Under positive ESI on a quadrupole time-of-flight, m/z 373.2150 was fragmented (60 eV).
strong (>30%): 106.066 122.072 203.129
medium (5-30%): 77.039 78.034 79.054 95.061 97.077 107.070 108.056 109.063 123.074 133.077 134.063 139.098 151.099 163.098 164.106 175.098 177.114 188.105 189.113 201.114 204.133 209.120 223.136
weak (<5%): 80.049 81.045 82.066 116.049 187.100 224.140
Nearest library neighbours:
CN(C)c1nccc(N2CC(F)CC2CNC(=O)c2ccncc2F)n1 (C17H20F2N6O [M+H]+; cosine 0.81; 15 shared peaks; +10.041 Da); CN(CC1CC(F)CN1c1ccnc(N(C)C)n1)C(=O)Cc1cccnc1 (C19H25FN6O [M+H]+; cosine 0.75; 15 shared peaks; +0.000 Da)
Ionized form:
[M+H]+
Q: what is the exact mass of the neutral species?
372.2074
Proposed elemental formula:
C19H25FN6O
Label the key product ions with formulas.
223.136 C11H16FN4+, 203.129 C11H15N4+, 122.072 C6H8N3+, 106.066 C7H8N+, 78.034 C5H4N+
Identify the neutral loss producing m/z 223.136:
C8H10N2O
Best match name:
N-{[(2S,4S)-1-[2-(dimethylamino)pyrimidin-4-yl]-4-fluoropyrrolidin-2-yl]methyl}-2-(pyridin-3-yl)propanamide
What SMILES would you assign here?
CC(C(=O)NCC1CC(F)CN1c1ccnc(N(C)C)n1)c1cccnc1
